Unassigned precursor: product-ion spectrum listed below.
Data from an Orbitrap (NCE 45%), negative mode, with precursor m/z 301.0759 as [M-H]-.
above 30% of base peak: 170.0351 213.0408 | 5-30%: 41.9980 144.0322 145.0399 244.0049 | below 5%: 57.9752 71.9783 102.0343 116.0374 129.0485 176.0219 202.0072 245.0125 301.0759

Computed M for [M-H]-: 301.0759 + 1.0073 = 302.0832
23 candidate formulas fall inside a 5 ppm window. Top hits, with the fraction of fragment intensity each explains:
C12H16FN2O4P 0.0 ppm, 25%
C13H16ClFN2O3 -0.6 ppm, 28%
C10H19FO7S -1.2 ppm, 42%
C11H12F2N4O4 +1.7 ppm, 25%
C14H14N4O2S -1.9 ppm, 99%
m/z 41.9980 unexplained by C10H19FO7S; explained by C14H14N4O2S as CNO-.
The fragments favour C14H14N4O2S (-1.9 ppm; RDBE 10).
Assign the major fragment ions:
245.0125 C10H5N4O2S-, loss of butene (C4H8)
244.0049 C10H4N4O2S-, loss of C4H9
213.0408 C10H5N4O2-, loss of C4H8S
41.9980 CNO-, loss of C13H13N3OS; cyanate
Pieces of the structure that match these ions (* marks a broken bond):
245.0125 *Sc1nc(=O)c2nc3ccccc3c(=O)n2[nH]1
244.0049 *Sc1nc(=O)c2nc3ccccc3c(=O)n2[nH]1
213.0408 *c1nc(=O)c2nc3ccccc3c(=O)n2[nH]1
ID: CCCCSc1nc(=O)c2nc3ccccc3c(=O)n2[nH]1  FORMULA: C14H14N4O2S
